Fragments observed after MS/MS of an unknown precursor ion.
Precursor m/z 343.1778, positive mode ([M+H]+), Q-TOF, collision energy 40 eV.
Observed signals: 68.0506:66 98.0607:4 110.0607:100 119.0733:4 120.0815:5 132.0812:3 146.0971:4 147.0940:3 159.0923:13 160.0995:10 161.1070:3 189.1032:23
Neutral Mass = 342.1692
Precursor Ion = C18H23N4O3+
Fragments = 189.1032 C11H13N2O+, 110.0607 C6H8NO+, 68.0506 C4H6N+
Formula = C18H22N4O3
Rdbe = 10
Groups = amide; aniline nitrogen; benzene ring; piperazine
Smiles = Cc1noc(C)c1CNC(=O)C(=O)N1CCN(c2ccccc2)CC1
